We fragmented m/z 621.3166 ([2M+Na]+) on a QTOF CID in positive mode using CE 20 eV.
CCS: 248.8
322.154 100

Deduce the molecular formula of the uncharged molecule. C17H21N3O2
Best-matching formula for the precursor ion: C34H42N6NaO4+
Major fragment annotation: 322.154 C17H21N3NaO2+
